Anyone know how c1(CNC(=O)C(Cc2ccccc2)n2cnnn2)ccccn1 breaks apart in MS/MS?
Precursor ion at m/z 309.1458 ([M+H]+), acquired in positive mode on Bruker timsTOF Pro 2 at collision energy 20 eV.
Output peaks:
strong (>30%): 92.050 [C6H6N+] 120.082 [C8H10N+] 134.072 266.130 281.141
medium (5-30%): 93.058 [C6H7N+] 94.065 [C6H8N+] 109.077 [C6H9N2+] 119.061 [C7H7N2+] 135.056 [C7H7N2O+] 189.091 [C8H9N6+] 190.086 221.108 [C15H13N2+] 222.092 [C15H12NO+] 236.119 239.119 [C15H15N2O+] 263.130 264.114
